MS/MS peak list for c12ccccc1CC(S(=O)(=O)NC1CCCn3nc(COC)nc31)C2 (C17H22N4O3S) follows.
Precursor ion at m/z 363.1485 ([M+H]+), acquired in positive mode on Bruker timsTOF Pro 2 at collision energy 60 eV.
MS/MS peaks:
68.050 (8.8)
82.040 (9.0)
91.055 (32.2)
115.055 (71.9)
117.071 (59.8)
121.051 (11.1)
127.055 (11.4)
128.063 (32.3)
129.071 (100.0)
134.072 (19.9)
136.087 (8.5)
149.083 (38.3)
166.098 (6.9)
197.050 (10.7)
222.102 (17.8)
